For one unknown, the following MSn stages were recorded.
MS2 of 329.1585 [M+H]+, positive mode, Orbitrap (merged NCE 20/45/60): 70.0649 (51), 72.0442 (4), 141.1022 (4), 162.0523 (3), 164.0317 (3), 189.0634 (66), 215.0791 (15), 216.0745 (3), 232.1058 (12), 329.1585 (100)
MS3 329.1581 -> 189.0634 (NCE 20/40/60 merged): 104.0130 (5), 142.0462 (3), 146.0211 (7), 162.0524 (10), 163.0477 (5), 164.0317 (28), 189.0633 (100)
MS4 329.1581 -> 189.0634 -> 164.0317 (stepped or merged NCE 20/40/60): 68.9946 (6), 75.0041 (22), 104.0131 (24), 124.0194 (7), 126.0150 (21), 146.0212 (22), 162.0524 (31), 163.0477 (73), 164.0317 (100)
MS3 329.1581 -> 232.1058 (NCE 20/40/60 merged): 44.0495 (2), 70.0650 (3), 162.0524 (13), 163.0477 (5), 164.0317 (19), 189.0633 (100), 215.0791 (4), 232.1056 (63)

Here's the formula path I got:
C15H20F3N4O+ -(C7H12N2O)-> C8H8F3N2+
C15H20F3N4O+ -(C5H7NO)-> C10H13F3N3+
What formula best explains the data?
C15H19F3N4O
2D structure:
C1CN(C2CCCNC2=O)CCN1c1ccc(C(F)(F)F)cn1
Name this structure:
3-{4-[5-(trifluoromethyl)pyridin-2-yl]piperazin-1-yl}piperidin-2-one
